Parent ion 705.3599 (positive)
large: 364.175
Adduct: [2M+Na]+
Formula: C18H23N5O2
Fragments: 364.175 C18H23N5NaO2+
Instrument: Bruker timsTOF Pro 2
Collision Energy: 20 eV
Ccs: 260.3
